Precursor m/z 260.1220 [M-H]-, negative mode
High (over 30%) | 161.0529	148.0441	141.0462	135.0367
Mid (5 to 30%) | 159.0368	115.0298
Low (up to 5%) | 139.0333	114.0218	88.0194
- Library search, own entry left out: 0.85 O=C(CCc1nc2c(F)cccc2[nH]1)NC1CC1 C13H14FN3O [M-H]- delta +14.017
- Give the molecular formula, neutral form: C14H16FN3O
- What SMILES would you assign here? n1c(CCC(=O)N2CCCC2)[nH]c2cccc(F)c12
- Instrument: Bruker timsTOF Pro 2
- Energy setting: 60 eV
- CCS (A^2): 157.2
